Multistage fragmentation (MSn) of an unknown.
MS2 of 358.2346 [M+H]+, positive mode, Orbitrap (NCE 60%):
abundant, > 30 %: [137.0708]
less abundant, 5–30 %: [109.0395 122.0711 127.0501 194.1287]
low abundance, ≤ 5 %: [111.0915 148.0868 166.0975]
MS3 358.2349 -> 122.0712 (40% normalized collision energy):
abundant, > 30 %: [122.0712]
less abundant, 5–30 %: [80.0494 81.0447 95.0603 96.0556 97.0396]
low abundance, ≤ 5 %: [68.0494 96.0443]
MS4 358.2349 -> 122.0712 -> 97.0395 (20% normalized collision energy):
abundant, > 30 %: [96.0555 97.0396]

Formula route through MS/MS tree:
C18H28N7O+ -(C12H20N4O)-> C6H8N3+
Question: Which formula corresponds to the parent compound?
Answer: C18H27N7O
Question: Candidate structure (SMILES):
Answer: N1(c2ncccn2)CCN(CCCNC(=O)c2cc(C)nn2CC)CC1
